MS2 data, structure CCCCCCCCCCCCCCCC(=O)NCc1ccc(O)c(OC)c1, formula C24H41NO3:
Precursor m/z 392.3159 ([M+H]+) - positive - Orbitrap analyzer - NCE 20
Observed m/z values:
137.059|1.00(C8H9O2+)  268.263|0.05(C17H34NO+)  239.237|0.04(C16H31O+)
